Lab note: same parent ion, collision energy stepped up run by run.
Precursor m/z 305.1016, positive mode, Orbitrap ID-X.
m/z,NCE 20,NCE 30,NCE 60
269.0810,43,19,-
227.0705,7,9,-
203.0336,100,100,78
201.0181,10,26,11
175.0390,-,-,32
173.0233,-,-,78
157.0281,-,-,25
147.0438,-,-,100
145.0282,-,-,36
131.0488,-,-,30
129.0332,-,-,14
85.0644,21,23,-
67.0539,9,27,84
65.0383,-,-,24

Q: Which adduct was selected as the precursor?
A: [M+H]+
Q: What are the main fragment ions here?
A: 269.0810 C16H13O4+, 203.0336 C11H7O4+, 201.0181 C11H5O4+, 175.0390 C10H7O3+, 173.0233 C10H5O3+, 157.0281 C10H5O2+, 85.0644 C5H9O+, 67.0539 C5H7+
Q: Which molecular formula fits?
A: C16H16O6
Q: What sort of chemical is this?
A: Phenylpropanoids and polyketides > Coumarins and derivatives > Furanocoumarins
Q: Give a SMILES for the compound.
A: CC(C)(O)C(O)COc1c2occc2cc2ccc(=O)oc12
Q: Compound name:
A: Heraclenol
